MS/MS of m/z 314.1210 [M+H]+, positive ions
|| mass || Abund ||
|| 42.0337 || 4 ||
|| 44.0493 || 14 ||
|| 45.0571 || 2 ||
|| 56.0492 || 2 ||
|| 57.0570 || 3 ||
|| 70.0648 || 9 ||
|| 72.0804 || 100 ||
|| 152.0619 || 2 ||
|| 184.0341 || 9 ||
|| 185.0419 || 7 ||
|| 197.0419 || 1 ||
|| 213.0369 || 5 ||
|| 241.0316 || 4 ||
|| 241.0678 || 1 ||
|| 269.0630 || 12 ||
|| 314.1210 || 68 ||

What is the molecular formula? C18H19NO2S
Peak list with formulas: 269.0630 C16H13O2S+, 72.0804 C4H10N+, 44.0493 C2H6N+
What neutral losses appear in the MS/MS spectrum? C2H7N (dimethylamine or ethylamine) to 269.0630
Elucidated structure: CN(C)CCOc1ccc2c(c1)Sc1ccccc1CC2=O
Instrument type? Orbitrap ID-X, MSn scans merged into one pseudo-MS2
Which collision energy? stepped or merged NCE 20/30/40/60
